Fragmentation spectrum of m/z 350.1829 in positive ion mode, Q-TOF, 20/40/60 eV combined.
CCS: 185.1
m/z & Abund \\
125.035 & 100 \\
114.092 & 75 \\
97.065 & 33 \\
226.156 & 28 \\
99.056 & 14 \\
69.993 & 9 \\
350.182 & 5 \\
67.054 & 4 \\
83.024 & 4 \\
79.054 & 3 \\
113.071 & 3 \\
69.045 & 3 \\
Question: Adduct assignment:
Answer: [M+H]+
Question: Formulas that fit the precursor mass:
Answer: C16H23N5O4 (+1.8 ppm), C15H28ClN3O4 (-3.5 ppm), C16H26ClF2N3O (+6.8 ppm), C16H24ClN7 (-7.3 ppm), C21H23N3O2 (-9.7 ppm); 33 CHNOPSFCl formulas within 10 ppm
Question: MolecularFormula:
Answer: C16H23N5O4
Question: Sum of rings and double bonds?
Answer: 8
Question: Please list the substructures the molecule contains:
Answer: urea
Question: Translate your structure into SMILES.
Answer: Cc1cc(NC(=O)NC(c2nc(C(C)C)no2)C2CCOCC2)no1
